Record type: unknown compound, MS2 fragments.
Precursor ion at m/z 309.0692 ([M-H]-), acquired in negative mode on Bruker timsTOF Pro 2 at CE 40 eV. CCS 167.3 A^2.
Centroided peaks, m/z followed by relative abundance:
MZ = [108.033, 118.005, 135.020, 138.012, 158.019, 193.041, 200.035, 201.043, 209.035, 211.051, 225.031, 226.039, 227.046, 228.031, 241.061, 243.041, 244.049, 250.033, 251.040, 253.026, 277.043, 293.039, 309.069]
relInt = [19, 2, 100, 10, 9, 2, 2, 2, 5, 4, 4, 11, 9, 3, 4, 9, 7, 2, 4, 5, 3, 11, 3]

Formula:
C14H12F2N2O4
What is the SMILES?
COc1cc(C(=O)Nc2cnccc2O)ccc1OC(F)F
Compound:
4-(difluoromethoxy)-N-(4-hydroxypyridin-3-yl)-3-methoxybenzamide
